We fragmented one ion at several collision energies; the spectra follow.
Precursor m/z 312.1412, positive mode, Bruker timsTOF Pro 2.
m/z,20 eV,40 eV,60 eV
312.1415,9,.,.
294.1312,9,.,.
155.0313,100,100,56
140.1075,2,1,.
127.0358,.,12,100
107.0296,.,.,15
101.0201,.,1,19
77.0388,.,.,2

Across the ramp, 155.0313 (C8H5F2O+) is the base peak at the low end and 127.0358 (C7H5F2+) at the high end.
What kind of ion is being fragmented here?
[M+H]+
Q: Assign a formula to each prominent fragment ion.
155.0313 C8H5F2O+, 127.0358 C7H5F2+, 107.0296 C7H4F+
Empirical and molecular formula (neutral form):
C16H19F2NO3
Structure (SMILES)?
C1CCCN(C(=O)c2cc(F)c(C)cc2F)C1CCC(=O)O
Identify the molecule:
3-[1-(2,5-difluoro-4-methylbenzoyl)piperidin-2-yl]propanoic acid
